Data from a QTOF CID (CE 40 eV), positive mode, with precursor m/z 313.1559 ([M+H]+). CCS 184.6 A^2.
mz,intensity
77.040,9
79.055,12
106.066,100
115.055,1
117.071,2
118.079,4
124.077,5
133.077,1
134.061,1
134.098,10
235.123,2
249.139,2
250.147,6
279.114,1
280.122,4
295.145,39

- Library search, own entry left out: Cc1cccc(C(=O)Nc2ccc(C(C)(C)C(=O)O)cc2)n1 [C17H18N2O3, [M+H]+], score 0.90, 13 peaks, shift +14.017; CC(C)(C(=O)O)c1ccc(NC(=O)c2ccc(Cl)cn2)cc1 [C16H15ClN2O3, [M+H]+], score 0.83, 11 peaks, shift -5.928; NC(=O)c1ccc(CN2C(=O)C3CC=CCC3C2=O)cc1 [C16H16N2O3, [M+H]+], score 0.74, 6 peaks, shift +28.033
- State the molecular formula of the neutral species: C18H20N2O3
- Can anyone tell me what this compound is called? 2-[4-(4,6-dimethylpyridine-2-amido)phenyl]-2-methylpropanoic acid
- Putative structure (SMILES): Cc1cc(C)nc(C(=O)Nc2ccc(C(C)(C)C(=O)O)cc2)c1
